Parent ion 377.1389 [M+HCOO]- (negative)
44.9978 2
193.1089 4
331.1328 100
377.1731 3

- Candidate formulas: C17H21ClN4O (+0.9 ppm), C22H20O3 (-1.6 ppm), C9H25ClN6O3S (+2.9 ppm), C11H22F2N2O7 (+3.6 ppm), C12H21ClF4N4 (+4.8 ppm); 28 CHNOPSFCl formulas within 5 ppm
- Formula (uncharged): C17H21ClN4O
- Annotated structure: CN1CCCC1c1cc(C(=O)NCCc2ccc(Cl)cc2)n[nH]1
- Instrument: Orbitrap ID-X
- Which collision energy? 15% (normalized)
